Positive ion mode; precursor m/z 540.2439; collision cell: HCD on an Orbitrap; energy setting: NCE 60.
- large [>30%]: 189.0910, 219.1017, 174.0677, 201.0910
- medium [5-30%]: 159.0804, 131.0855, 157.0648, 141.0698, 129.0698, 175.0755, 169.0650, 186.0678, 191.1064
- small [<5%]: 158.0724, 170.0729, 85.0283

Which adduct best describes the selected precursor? [M+NH4]+. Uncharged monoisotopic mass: 522.2101. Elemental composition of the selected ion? C26H38NO11+. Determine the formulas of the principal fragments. 219.1017 C13H15O3+; 201.0910 C13H13O2+; 189.0910 C12H13O2+; 174.0677 C11H10O2+; 159.0804 C11H11O+. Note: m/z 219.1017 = C13H15O3+. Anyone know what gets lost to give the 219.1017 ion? C13H23NO8. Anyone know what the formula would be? C26H34O11. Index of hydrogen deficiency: 10. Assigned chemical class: Lignans, neolignans and related compounds > Lignan glycosides. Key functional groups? phenol, alcohol, methoxy, glycoside, benzene ring. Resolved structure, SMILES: COc1cc(C2c3cc(O)c(OC)cc3CC(COC3OC(CO)C(O)C(O)C3O)C2CO)ccc1O.
